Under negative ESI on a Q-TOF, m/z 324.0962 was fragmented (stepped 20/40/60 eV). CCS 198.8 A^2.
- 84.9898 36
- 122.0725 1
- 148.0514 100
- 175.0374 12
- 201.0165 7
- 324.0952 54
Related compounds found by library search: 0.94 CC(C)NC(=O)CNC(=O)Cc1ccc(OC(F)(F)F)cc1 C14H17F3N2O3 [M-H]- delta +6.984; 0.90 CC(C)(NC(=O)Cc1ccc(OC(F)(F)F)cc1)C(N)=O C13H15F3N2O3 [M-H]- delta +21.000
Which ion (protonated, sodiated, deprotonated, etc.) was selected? [M-H]-
Calculate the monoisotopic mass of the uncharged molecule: 325.1038
Formulas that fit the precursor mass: C15H14F3N3O2 (-1.0 ppm), C21H12FN3 (+6.0 ppm), C13H13F6N3 (+6.5 ppm), C11H19NO10 (+7.9 ppm), C7H19ClF3N7S (-8.8 ppm); 59 CHNOPSFCl formulas within 10 ppm
Deduce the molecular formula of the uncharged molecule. C15H14F3N3O2
Which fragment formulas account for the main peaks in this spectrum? 201.0165 C9H4F3O2-; 175.0374 C8H6F3O-; 148.0514 C7H6N3O-; 84.9898 CF3O-
In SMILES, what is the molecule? O=C(Cc1cccc(OC(F)(F)F)c1)Nc1cc(C2CC2)n[nH]1
